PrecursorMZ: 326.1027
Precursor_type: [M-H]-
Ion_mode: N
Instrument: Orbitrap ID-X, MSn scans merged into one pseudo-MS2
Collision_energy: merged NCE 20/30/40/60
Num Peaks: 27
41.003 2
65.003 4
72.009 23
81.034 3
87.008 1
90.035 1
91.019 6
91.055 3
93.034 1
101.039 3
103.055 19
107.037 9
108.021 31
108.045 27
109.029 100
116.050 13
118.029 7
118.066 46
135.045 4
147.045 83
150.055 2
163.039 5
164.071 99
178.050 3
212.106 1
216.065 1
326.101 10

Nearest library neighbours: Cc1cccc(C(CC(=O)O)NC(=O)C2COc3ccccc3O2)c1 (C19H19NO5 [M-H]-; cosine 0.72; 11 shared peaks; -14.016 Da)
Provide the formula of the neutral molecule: C18H17NO5
SMILES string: c1ccc2c(c1)OCC(C(=O)NC(Cc1ccccc1)C(=O)O)O2
